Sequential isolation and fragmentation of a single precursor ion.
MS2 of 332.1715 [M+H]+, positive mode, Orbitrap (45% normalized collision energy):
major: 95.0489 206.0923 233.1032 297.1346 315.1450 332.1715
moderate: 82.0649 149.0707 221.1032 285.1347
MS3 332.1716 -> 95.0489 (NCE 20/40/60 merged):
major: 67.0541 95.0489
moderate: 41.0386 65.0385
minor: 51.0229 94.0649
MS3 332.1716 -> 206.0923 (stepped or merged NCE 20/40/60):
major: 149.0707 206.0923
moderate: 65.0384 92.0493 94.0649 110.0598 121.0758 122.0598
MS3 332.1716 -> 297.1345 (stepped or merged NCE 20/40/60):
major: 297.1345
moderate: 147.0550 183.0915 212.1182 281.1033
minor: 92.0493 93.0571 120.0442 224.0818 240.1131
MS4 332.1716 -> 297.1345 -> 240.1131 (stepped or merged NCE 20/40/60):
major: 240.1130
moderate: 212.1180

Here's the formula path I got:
C16H22N5O3+ -(C10H15N5O2)-> C6H7O+
C16H22N5O3+ -(C6H10N2O)-> C10H12N3O2+
C16H22N5O3+ -(H5NO)-> C16H17N4O2+
Formula: C16H21N5O3
Smiles: Cc1cnc2c(c1N1CCC(C(N)=O)CC1)c(=O)n(C)c(=O)n2C
